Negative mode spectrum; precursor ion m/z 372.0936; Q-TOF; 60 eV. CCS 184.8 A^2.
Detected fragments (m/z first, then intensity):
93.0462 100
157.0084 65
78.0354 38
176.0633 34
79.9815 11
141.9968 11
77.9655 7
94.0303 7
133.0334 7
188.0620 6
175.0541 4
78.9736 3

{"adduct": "[M-H]-", "precursor_ion": "C17H15FN5O2S-", "fragments": "176.0633 C9H7FN3-; 157.0084 C5H5N2O2S-; 141.9968 C5H4NO2S-; 93.0462 C5H5N2-; 79.9815 H2NO2S-; 78.0354 C5H4N-; 77.9655 NO2S-", "formula": "C17H16FN5O2S", "smiles": "O=S(=O)(NC1CCc2nnc(-c3ccc(F)cc3)n2C1)c1cccnc1"}
